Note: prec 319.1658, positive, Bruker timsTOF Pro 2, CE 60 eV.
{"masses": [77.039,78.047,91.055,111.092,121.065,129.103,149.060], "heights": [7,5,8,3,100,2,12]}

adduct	[M+H]+
formula	C17H22N2O4
rdbe	8
smiles	COc1ccc2c(c1)OCC2CC(=O)N(C)C1CCN(C)C1=O
